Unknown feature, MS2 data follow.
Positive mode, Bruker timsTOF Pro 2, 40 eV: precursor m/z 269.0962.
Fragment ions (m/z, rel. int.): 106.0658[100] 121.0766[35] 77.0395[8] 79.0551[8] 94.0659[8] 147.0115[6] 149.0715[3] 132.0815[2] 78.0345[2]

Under [M+H]+, neutral M equals 269.0962 - 1.0073 = 268.0889 Da.
Mass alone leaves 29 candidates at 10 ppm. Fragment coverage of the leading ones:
C12H14ClFN4 -0.7 ppm, 100%
C10H10F2N6O +1.9 ppm, 100%
C12H16N2O3S +2.8 ppm, 100%
Fragments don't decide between C12H16N2O3S and C12H14ClFN4 here. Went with C12H16N2O3S (+2.8 ppm, RDBE 6).
Breaking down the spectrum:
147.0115 C5H7O3S+, loss of C7H10N2
121.0766 C7H9N2+, loss of C5H8O3S
106.0658 C7H8N+, loss of C5H9NO3S
94.0659 C6H8N+, loss of C6H9NO3S
77.0395 C6H5+, loss of C6H12N2O3S
Candidate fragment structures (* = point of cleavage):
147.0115 *C(=O)C1(S(C)(=O)=O)CC1
121.0766 *NCc1cnccc1C
106.0658 *Cc1cnccc1C
94.0659 *c1cnccc1C
It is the C12H16N2O3S compound drawn as O=S(C)(=O)C1(C(=O)NCc2cnccc2C)CC1.
